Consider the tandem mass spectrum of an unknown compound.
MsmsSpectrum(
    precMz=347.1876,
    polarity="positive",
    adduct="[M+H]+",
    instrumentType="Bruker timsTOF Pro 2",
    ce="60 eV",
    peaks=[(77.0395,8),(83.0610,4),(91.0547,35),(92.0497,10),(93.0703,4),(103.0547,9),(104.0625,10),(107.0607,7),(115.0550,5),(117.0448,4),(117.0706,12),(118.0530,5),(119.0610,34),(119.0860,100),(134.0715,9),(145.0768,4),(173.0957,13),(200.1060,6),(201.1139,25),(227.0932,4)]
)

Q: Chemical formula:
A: C21H22N4O
Q: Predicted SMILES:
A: Cc1ccc(C)c(CC(=O)Nc2cccc(-c3nc(C4CC4)n[nH]3)c2)c1
Q: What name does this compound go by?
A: N-[3-(3-cyclopropyl-1H-1,2,4-triazol-5-yl)phenyl]-2-(2,5-dimethylphenyl)acetamide
